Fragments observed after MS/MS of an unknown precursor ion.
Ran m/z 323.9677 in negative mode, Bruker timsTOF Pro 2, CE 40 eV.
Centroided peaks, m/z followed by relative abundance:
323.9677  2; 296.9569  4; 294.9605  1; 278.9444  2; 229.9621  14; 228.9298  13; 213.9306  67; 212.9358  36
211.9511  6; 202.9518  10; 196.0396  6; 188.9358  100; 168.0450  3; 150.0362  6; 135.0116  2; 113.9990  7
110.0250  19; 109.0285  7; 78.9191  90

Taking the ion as [M-H]-, the neutral mass is 323.9677 + 1.0073 = 324.9750 Da.
Allowing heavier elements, C13H9BrFNO3 fits at 0.0 ppm (RDBE 9).
Formulas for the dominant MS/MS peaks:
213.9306 C7H2BrFNO-, loss of C6H6O2
212.9358 C8H3BrFO-, loss of C5H5NO2
188.9358 C6H3BrFO-, loss of C7H5NO2
110.0250 C5H4NO2-, loss of C8H4BrFO
78.9191 Br-, loss of C13H8FNO3; bromide
We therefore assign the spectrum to O=C(NC1COc2cc(F)c(Br)cc21)c1ccoc1, a compound of formula C13H9BrFNO3.
